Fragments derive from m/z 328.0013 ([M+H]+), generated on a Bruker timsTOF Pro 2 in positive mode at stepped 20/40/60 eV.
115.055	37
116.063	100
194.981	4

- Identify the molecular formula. C13H14BrNO2S
- Can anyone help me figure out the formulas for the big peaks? 194.981 C9H8Br+, 116.063 C9H8+, 115.055 C9H7+
- Tentative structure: C#CCN(C)S(=O)(=O)C1CC1c1ccccc1Br
- Which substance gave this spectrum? rac-(1R,2S)-2-(2-bromophenyl)-N-methyl-N-(prop-2-yn-1-yl)cyclopropane-1-sulfonamide
